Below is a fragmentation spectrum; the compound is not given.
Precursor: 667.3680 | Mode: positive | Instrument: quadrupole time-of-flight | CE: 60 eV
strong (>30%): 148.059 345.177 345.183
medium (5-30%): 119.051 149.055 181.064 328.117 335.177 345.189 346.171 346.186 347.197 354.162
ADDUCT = [2M+Na]+
FORMULA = C17H26N2O4
SMILES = COC(=O)C1CC(C2CCCCC2)CN1C(=O)C1CCC(=O)N1
